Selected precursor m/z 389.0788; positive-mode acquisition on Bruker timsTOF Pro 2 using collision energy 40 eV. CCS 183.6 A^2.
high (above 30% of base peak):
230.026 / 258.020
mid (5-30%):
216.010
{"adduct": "[M+H]+", "candidate_formulas": "C16H15F3N2O4S (+2.7 ppm), C13H23Cl2F4O2P (-8.7 ppm), C13H18Cl2N8S (-9.5 ppm); 205 CHNOPSFCl formulas within 10 ppm", "formula": "C16H15F3N2O4S", "smiles": "O=C(O)C1CN(C(=O)CCc2nc3cc(C(F)(F)F)ccc3s2)CCO1", "name": "4-{3-[5-(trifluoromethyl)-1,3-benzothiazol-2-yl]propanoyl}morpholine-2-carboxylic acid"}
